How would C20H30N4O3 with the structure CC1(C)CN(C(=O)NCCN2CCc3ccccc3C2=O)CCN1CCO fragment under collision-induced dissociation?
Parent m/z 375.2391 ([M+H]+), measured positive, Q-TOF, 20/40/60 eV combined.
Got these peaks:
+++ > 30 %: [159.150; 174.092; 375.240]
++ 5–30 %: [88.076; 98.097; 130.066; 146.061; 217.098]
+ ≤ 5 %: [103.055; 105.071; 128.052; 129.071; 141.139; 314.187]
CCS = 182.3
